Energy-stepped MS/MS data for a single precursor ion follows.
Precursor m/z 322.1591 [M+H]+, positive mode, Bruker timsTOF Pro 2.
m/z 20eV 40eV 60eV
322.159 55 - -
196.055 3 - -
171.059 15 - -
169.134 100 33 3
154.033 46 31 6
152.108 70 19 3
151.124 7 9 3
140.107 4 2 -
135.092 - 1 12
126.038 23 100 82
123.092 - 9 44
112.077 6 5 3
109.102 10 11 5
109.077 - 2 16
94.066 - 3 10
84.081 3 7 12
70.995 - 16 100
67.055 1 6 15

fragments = 169.134 C9H17N2O+; 135.092 C8H11N2+; 126.038 C6H8NS+; 123.092 C7H11N2+; 109.102 C8H13+; 109.077 C6H9N2+; 67.055 C5H7+
formula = C16H23N3O2S
smiles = C1(c2noc(Cc3csc(CC)n3)n2)CCOC1C(C)(C)C
name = 3-[(2S,3R)-2-tert-butyloxolan-3-yl]-5-[(2-ethyl-1,3-thiazol-4-yl)methyl]-1,2,4-oxadiazole
